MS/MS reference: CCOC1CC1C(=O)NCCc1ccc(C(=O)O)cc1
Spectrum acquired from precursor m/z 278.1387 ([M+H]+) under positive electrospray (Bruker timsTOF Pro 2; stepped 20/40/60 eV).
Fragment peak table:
m/z intensità assegnazione
77.039 51 C6H5+
79.054 25 C6H7+
84.044 4 C4H6NO+
85.028 14 C4H5O2+
103.054 45 C8H7+
105.070 54 C8H9+
129.069 3
131.050 79 C9H7O+
149.059 28 C9H9O2+
177.092 2
204.103 17 C12H14NO2+
214.090 4
232.098 100 C13H14NO3+
260.127 12 C15H18NO3+
278.142 2 C15H20NO4+
